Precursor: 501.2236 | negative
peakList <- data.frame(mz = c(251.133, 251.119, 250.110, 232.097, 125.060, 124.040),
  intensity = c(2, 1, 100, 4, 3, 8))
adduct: [2M-H]-
formula: C13H17NO4
fragments: 250.110 C13H16NO4-; 232.097 C13H14NO3-; 125.060 C7H9O2-; 124.040 C6H6NO2-
smiles: Cc1occc1C(=O)NC1CCC(C(=O)O)CC1
instrument: Bruker timsTOF Pro 2
collision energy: 40 eV
ccs: 234.8
